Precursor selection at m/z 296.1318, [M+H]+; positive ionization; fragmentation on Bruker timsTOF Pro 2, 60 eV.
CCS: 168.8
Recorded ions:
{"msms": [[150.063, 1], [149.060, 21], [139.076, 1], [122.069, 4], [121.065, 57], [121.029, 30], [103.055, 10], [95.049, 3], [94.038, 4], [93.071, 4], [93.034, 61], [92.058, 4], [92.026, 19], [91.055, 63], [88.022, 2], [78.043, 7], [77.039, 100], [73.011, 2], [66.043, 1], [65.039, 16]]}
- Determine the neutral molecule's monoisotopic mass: 295.1242
- Determine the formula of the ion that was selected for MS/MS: C15H22NO3S+
- Which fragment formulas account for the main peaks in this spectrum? 121.065 C8H9O+, 121.029 C7H5O2+, 93.034 C6H5O+, 91.055 C7H7+, 77.039 C6H5+
- m/z 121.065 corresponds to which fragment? C8H9O+
- From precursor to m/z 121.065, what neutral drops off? C7H13NO2S
- Can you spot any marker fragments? 77.039 = phenyl
- Determine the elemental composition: C15H21NO3S
- Unsaturation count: 6
- Groups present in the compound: amide; benzene ring
- Which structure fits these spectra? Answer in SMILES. CCOc1cccc(C(=O)N2CCC(C)S(=O)CC2)c1
